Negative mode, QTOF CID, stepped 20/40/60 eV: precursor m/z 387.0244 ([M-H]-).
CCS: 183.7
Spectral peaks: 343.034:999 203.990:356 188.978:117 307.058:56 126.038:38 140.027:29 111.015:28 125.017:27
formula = C15H17ClN2O4S2
smiles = Cc1nc(C)c(CCNS(=O)(=O)c2cc(C)c(Cl)c(C(=O)O)c2)s1
